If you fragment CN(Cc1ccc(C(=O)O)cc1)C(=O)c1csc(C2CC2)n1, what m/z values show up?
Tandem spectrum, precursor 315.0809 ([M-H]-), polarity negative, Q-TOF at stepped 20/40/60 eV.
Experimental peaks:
124.0228:41[C6H6NS-] 181.0437:9[C8H9N2OS-] 214.0697:5 230.0507:4[C12H10N2OS-] 231.0595:18[C12H11N2OS-] 271.0922:15[C15H15N2OS-] 315.0815:100[C16H15N2O3S-]
CCS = 187.3
